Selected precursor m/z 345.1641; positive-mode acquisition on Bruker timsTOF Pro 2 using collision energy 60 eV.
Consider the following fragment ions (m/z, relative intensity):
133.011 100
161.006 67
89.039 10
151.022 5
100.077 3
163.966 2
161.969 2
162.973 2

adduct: [M+H]+
formula: C19H24N2O2S
smiles: O=C(c1cccc2ccsc12)N1CCCC(CN2CCOCC2)C1
name: 4-{[(3R)-1-(1-benzothiophene-7-carbonyl)piperidin-3-yl]methyl}morpholine
